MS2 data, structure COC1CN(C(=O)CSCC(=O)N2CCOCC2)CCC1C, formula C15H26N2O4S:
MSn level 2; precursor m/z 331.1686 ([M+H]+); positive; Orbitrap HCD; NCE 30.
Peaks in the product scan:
1) 88.0755: 0.04 = C4H10NO+
2) 98.0962: 0.03 = C6H12N+
3) 100.0755: 0.05 = C5H10NO+
4) 128.1068: 0.03 = C7H14NO+
5) 130.1225: 0.08 = C7H16NO+
6) 142.1225: 0.12 = C8H16NO+
7) 169.1334: 0.04
8) 174.0583: 0.49 = C7H12NO2S+
9) 202.0531: 0.28 = C8H12NO3S+
10) 216.1052: 1.00 = C10H18NO2S+
11) 244.1002: 0.45 = C11H18NO3S+
12) 331.1682: 0.06 = C15H27N2O4S+
